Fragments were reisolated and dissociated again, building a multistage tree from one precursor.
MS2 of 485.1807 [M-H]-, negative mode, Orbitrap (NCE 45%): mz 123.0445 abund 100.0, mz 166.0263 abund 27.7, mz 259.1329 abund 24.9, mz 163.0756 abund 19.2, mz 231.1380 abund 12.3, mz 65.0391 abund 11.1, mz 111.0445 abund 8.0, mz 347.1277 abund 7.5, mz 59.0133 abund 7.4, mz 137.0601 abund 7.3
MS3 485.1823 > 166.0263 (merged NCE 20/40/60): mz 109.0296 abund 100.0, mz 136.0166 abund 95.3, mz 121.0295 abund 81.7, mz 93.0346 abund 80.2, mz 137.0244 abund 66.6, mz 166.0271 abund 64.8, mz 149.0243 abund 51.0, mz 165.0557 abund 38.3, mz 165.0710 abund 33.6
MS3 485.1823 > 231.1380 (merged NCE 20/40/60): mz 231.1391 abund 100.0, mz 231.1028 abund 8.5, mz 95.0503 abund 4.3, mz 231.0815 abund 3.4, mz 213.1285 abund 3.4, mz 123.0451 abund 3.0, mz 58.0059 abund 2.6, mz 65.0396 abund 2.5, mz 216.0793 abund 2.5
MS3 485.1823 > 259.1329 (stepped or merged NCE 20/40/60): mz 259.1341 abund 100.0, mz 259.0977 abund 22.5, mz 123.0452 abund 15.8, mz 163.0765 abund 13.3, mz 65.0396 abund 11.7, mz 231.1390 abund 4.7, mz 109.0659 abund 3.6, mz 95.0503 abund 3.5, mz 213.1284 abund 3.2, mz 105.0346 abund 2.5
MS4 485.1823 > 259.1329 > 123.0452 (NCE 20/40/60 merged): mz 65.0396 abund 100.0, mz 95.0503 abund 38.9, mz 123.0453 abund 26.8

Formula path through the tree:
C26H29O9- -(C18H23O5)-> C8H6O4-
C26H29O9- -(C11H10O7)-> C15H19O2-
C26H29O9- -(C10H10O6)-> C16H19O3- -(C9H12O)-> C7H7O2-
formula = C26H30O9
class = Steroids and steroid derivatives
name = Rutaevin
smiles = CC1(C)OC2CC(=O)OCC23C1C(=O)C(O)C1(C)C3CCC2(C)C(c3ccoc3)OC(=O)C3OC321
reported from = Tetradium glabrifolium, Tetradium ruticarpum, Fagaropsis glabra, Fagaropsis angolensis and 2 more
